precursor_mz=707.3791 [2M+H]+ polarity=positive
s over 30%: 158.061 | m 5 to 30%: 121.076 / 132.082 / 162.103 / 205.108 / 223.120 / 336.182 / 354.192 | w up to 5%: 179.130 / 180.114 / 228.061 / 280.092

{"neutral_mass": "353.1852", "formula": "C19H23N5O2", "rdbe": "11", "groups": "amide, alcohol, benzene ring, indole", "smiles": "Cn1cnnc1C1CC(O)C(CNC(=O)c2cc3ccccc3n2C)C1", "instrument": "Bruker timsTOF Pro 2", "collision_energy": "60 eV", "ccs": "251.8"}
